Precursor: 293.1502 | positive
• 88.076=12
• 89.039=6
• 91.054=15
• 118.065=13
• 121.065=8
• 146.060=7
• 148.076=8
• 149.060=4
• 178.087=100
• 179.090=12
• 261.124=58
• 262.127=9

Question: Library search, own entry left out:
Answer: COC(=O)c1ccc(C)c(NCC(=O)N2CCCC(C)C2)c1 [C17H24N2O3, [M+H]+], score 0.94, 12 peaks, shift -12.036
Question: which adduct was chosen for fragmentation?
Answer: [M+H]+
Question: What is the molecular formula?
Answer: C15H20N2O4
Question: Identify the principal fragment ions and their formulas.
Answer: 261.124 C14H17N2O3+, 178.087 C10H12NO2+, 148.076 C9H10NO+, 146.060 C9H8NO+, 121.065 C8H9O+, 118.065 C8H8N+, 91.054 C7H7+, 88.076 C4H10NO+
Question: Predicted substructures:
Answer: ester; amide; methoxy; aniline nitrogen; benzene ring; morpholine
Question: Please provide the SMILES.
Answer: COC(=O)c1ccc(C)c(NCC(=O)N2CCOCC2)c1
Question: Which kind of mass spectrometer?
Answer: Bruker timsTOF Pro 2
Question: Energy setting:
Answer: 20/40/60 eV combined
Question: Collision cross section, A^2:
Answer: 172.3
